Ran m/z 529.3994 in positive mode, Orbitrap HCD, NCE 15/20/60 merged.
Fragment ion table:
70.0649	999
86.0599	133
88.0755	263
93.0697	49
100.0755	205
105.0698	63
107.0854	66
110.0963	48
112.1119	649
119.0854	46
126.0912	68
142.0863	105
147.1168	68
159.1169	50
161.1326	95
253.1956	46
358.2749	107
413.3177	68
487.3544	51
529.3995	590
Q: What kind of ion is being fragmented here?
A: [M]+
Q: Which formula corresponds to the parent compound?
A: C32H53N2O4+
Q: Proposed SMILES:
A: C=CC[N+]1(C2CC3C4CCC5CC(O)C(N6CCOCC6)CC5(C)C4CCC3(C)C2OC(C)=O)CCCC1
Q: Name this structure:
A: Rocuronium
